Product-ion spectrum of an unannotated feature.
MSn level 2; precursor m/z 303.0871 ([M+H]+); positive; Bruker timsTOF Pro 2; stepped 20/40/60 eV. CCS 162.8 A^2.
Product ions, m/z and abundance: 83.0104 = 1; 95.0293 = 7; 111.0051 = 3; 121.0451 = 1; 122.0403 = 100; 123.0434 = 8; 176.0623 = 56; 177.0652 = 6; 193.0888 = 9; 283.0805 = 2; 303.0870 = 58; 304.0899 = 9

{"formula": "C12H10F4N4O", "smiles": "O=C(CC(F)(F)F)NCc1nc(-c2ccc(F)cc2)n[nH]1"}
